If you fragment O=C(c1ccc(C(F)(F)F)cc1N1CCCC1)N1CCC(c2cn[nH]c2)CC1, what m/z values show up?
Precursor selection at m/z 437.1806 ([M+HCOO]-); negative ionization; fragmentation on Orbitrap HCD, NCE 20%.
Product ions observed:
m/z = 44.9978; 112.9853; 369.1438; 391.1761
Relative = 1.00; 0.15; 0.04; 0.16
ann = -; -; -; C20H22F3N4O-
